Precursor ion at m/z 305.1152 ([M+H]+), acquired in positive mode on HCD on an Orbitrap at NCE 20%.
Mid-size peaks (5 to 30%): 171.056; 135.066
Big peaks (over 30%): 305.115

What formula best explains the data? C16H12N6O
Can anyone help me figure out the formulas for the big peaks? 171.056 C10H7N2O+, 135.066 C6H7N4+
Which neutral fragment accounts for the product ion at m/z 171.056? C6H6N4
Write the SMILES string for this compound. Cc1nnc2ccc(C(=O)Nc3cccc4ncccc34)nn12
